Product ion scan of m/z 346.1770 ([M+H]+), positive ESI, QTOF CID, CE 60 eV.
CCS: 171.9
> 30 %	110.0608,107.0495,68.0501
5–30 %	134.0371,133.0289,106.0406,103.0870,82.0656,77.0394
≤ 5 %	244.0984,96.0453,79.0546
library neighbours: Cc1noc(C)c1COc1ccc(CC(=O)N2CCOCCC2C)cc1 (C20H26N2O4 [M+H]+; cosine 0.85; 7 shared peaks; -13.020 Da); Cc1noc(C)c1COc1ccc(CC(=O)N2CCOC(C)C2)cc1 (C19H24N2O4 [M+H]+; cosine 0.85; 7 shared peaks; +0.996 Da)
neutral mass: 345.1689
formula: C18H23N3O4
fragments: 110.0608 C6H8NO+; 107.0495 C7H7O+; 68.0501 C4H6N+
diagnostic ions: 107.0495 = hydroxybenzyl, 77.0394 = phenyl
name: 2-(2-{4-[(3,5-dimethyl-1,2-oxazol-4-yl)methoxy]phenyl}acetamido)-N-ethylacetamide
smiles: CCNC(=O)CNC(=O)Cc1ccc(OCc2c(C)noc2C)cc1
